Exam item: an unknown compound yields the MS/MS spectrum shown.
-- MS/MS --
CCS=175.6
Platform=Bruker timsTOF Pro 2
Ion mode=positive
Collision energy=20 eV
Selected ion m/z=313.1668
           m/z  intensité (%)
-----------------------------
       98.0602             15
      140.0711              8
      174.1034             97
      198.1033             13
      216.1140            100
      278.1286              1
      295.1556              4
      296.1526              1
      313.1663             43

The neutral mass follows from [M+H]+ as 313.1668 - 1.0073 = 312.1595 Da.
Exam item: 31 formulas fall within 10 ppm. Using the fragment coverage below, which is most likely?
C14H21FN4O3 -0.8 ppm, 99%
C15H25N2O3P -2.4 ppm, 99%
C17H20N4O2 +2.9 ppm, 99%
Rather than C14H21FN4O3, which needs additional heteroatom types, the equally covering C17H20N4O2 is selected (+2.9 ppm, RDBE 10).
Fragment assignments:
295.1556 C17H19N4O+, loss of water (H2O)
216.1140 C12H14N3O+, loss of C5H7NO
198.1033 C12H12N3+, loss of C5H9NO2
174.1034 C10H12N3+, loss of C7H9NO2
140.0711 C7H10NO2+, loss of C10H11N3
98.0602 C5H8NO+, loss of C12H13N3O
The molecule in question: N-[1-(4-methylphenyl)-1H-pyrazol-3-yl]-2-(6-oxopiperidin-2-yl)acetamide (C17H20N4O2), SMILES Cc1ccc(-n2ccc(NC(=O)CC3CCCC(=O)N3)n2)cc1.
